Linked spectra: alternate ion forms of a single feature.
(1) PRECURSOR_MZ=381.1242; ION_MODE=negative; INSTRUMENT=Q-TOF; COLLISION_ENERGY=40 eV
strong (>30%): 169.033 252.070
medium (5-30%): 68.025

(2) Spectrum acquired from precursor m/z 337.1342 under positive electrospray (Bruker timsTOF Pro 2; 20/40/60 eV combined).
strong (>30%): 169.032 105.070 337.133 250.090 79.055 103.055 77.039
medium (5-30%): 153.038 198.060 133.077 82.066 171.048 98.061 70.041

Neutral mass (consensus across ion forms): 336.1260 from 381.1242 as [M+HCOO]-, 336.1269 from 337.1342 as [M+H]+
formula: C15H20N4O3S
fragments: from the [M+HCOO]- precursor, 252.070 C12H14NO3S-, 169.033 C8H9O2S-, 68.025 C2H2N3-
name: 1-(4-ethylbenzenesulfonyl)-3-[(1H-1,2,3-triazol-1-yl)methyl]pyrrolidin-3-ol
smiles: CCc1ccc(S(=O)(=O)N2CCC(O)(Cn3ccnn3)C2)cc1
